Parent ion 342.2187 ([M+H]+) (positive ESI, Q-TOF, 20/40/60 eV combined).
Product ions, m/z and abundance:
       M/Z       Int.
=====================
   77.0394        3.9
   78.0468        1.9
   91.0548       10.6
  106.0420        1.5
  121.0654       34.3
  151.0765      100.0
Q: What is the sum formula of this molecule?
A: C20H27N3O2
Q: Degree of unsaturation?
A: 9
Q: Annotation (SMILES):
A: c1(OC)cc(OC)ccc1CNC1CCN(Cc2ccncc2)CC1
